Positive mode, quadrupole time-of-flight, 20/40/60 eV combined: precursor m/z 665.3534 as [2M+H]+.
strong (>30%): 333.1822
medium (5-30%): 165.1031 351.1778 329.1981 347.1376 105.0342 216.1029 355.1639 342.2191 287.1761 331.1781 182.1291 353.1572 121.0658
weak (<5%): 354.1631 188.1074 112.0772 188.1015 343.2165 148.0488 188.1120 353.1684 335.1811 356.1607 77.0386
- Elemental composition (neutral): C18H24N2O4
- Proposed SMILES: CC(C)C(NC(=O)C1CCN(C(=O)c2ccccc2)CC1)C(=O)O
